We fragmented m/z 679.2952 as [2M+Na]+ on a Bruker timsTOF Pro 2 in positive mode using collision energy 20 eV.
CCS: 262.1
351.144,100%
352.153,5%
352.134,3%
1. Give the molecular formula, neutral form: C17H20N4O3
2. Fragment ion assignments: 351.144 C17H20N4NaO3+
